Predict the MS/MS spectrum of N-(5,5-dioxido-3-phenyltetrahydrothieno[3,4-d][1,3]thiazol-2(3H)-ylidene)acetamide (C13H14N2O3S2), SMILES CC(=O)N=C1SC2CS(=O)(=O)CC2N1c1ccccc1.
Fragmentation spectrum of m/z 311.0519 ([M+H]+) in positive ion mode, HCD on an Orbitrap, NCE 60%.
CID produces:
MAJOR (>30%):
120.0804 [C8H10N+]; 269.0417 [C11H13N2O2S2+]
MODERATE (5-30%):
86.0055 [C3H4NS+]; 104.0491 [C7H6N+]; 119.0600 [C7H7N2+]; 177.0479 [C9H9N2S+]
MINOR (<5%):
58.9947 [C2H3S+]; 101.0164; 118.0647 [C8H8N+]; 146.0960 [C10H12N+]; 205.0795 [C11H13N2S+]
